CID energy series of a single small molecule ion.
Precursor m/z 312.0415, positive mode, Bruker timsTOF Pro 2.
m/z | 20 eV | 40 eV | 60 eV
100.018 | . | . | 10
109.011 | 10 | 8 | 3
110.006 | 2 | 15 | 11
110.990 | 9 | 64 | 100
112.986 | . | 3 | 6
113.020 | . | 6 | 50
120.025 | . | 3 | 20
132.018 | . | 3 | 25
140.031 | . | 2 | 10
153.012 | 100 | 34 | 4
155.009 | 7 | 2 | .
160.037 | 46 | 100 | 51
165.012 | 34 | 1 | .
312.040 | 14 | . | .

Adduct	[M+H]+
Formula	C13H8F3N3OS
Smiles	s1cccc1-c1nnc(CNc2cc(F)c(F)cc2F)o1
